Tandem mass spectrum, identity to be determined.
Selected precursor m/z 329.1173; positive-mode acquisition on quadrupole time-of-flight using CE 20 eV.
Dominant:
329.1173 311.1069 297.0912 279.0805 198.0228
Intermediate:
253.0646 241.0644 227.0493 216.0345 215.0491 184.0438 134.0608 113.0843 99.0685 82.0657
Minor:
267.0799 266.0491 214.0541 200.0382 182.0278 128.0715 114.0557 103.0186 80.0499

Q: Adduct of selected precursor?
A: [M+H]+
Q: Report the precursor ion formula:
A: C14H21N2O5S+
Q: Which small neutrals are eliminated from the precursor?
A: H2O (water) to 311.1069; CH4O (methanol) to 297.0912
Q: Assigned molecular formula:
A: C14H20N2O5S
Q: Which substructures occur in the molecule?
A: amide, alcohol, methoxy, sulfonamide, benzene ring, pyrrolidine
Q: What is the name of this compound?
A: 4-{[(2S,4R)-2-(hydroxymethyl)-4-methoxypyrrolidin-1-yl]sulfonyl}-N-methylbenzamide
Q: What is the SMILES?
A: CNC(=O)c1ccc(S(=O)(=O)N2CC(OC)CC2CO)cc1
